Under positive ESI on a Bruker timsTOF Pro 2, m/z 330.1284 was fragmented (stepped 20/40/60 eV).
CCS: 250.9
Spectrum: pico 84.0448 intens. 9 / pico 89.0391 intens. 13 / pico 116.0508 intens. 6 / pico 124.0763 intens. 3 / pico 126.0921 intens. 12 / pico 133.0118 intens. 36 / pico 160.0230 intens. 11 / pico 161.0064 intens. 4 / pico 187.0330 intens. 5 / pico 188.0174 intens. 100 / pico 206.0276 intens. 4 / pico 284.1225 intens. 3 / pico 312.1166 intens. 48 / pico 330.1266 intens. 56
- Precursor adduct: [M+H]+
- Molecule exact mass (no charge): 329.1198
- Ion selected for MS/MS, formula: C17H20N3O2S+
- Give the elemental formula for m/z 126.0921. C7H12NO+
- Composition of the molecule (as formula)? C17H19N3O2S
- Rings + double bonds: 10
- What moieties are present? amide, lactam, benzene ring, thiazole
- What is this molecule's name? N-[2-oxo-1-(propan-2-yl)pyrrolidin-3-yl]-5-phenyl-1,3-thiazole-4-carboxamide
- Annotation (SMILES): CC(C)N1CCC(NC(=O)c2ncsc2-c2ccccc2)C1=O
